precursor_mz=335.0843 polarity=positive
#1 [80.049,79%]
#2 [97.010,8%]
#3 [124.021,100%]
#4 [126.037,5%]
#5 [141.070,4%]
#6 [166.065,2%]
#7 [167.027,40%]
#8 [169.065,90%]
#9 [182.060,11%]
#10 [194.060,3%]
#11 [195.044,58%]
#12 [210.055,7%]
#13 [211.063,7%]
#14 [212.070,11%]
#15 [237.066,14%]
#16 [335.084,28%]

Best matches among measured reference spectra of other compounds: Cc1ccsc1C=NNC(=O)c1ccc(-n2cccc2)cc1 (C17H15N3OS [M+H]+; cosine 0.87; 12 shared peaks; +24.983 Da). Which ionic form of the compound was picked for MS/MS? [M+H]+. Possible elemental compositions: C11H15F5N2O2S (-1.2 ppm), C10H20ClFN2O5S (+1.4 ppm), C19H14N2O2S (-1.7 ppm), C13H16ClF5O2 (+3.4 ppm), C13H25Cl2FS2 (+3.4 ppm); 50 CHNOPSFCl formulas within 5 ppm. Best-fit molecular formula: C19H14N2O2S. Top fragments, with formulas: 237.066 C14H9N2O2+; 212.070 C13H10NO2+; 195.044 C13H7O2+; 182.060 C12H8NO+; 169.065 C12H9O+; 167.027 C7H7N2OS+; 124.021 C6H6NS+; 97.010 C5H5S+. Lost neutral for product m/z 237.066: C5H6S. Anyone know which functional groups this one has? amide, benzene ring, furan, thiophene. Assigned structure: Cc1ccsc1C=NNC(=O)c1cc2c(ccc3ccccc32)o1. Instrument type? Orbitrap ID-X. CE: 30% (normalized).
